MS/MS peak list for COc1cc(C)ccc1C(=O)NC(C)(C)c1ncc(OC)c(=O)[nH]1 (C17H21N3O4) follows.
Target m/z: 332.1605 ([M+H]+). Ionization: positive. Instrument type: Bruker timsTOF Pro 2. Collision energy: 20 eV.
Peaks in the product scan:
149.0605 100
167.0822 62
166.0870 35
332.1612 17
